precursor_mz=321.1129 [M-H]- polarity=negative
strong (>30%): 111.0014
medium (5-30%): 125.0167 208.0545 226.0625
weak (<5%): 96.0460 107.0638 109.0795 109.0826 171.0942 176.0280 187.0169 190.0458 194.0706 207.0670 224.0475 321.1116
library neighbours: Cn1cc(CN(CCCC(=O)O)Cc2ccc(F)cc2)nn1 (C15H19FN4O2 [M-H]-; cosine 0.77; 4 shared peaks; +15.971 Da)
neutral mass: 322.1197
formula: C15H19ClN4O2
precursor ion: C15H18ClN4O2-
groups: carboxylic acid; tertiary amine; benzene ring; aryl chloride
smiles: Cn1cc(CN(CCCC(=O)O)Cc2ccc(Cl)cc2)nn1
instrument: Bruker timsTOF Pro 2
collision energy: 40 eV
ccs: 178.8
